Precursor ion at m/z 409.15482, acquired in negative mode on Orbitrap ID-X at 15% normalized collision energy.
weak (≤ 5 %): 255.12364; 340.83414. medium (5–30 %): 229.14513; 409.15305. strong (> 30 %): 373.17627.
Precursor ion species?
[M+Cl]-
Monoisotopic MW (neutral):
374.1855
Possible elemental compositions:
C21H22N6O (-0.2 ppm), C17H27FN2O6 (+0.3 ppm), C19H32FO2PS (+2.5 ppm), C12H28ClFN6O4 (+2.6 ppm); 38 CHNOPSFCl formulas within 5 ppm
Molecular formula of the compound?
C21H22N6O
What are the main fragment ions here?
229.14513 C13H17N4-
Compound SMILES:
CN1CCC(NC(=O)Nc2ccc(C#N)cc2)CC1c1nc2ccccc2[nH]1
Title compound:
Glasdegib
